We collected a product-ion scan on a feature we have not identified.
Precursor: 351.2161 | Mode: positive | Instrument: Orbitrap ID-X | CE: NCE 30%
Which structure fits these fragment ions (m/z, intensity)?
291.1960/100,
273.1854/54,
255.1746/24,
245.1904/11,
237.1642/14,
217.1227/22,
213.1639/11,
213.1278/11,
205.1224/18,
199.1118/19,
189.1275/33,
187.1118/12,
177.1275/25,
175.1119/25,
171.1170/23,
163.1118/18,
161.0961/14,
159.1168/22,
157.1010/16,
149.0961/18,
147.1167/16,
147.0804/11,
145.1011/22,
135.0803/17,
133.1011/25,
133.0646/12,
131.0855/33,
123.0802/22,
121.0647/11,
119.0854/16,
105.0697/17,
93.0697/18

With [M+H]+ as the ion type, we get M = 351.2161 - 1.0073 = 350.2088.
Within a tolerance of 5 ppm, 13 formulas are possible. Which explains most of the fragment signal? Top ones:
C20H30O5 -1.4 ppm, 90%
C21H31FOS +2.5 ppm, 71%
C13H27FN6O4 +3.0 ppm, 41%
C13H30N6O3S -3.4 ppm, 40%
C11H24F2N10O -4.1 ppm, 58%
Note: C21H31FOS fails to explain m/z 291.1960, but C20H30O5 accounts for it as C18H27O3+.
The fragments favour C20H30O5 (-1.4 ppm; RDBE 6).
Peak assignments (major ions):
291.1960 C18H27O3+, loss of acetic acid (C2H4O2)
273.1854 C18H25O2+, loss of C2H6O3
255.1746 C18H23O+, loss of C2H8O4
189.1275 C13H17O+, loss of C7H14O4
177.1275 C12H17O+, loss of C8H14O4
175.1119 C12H15O+, loss of C8H16O4
171.1170 C13H15+, loss of C7H16O5
133.1011 C10H13+, loss of C10H18O5
131.0855 C10H11+, loss of C10H20O5
On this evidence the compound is 4-acetyloxy-8-(3-oxo-2-pent-2-enylcyclopenten-1-yl)octanoic acid (C20H30O5), SMILES CCC=CCC1=C(CCCCC(CCC(=O)O)OC(C)=O)CCC1=O.
